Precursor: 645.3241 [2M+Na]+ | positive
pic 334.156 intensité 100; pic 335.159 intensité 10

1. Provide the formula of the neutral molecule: C15H25N3O2S
2. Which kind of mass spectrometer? Bruker timsTOF Pro 2
3. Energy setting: 40 eV
4. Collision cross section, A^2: 240.8
